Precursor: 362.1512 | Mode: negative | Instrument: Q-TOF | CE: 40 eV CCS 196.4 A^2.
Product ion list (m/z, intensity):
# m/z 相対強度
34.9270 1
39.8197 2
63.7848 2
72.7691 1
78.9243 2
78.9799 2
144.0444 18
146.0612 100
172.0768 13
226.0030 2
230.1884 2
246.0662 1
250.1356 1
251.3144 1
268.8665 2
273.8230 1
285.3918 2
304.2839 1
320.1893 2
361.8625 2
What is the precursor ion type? [M-H]-. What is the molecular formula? C21H21N3O3. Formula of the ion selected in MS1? C21H20N3O3-. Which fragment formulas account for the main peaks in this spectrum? 172.0768 C11H10NO-; 146.0612 C9H8NO-; 144.0444 C9H6NO-. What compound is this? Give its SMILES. C(C)(NC(=O)C1CC(=O)Nc2ccccc21)c1ccc2c(c1)CCC(=O)N2. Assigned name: 2-oxo-N-[1-(2-oxo-1,2,3,4-tetrahydroquinolin-6-yl)ethyl]-1,2,3,4-tetrahydroquinoline-4-carboxamide.
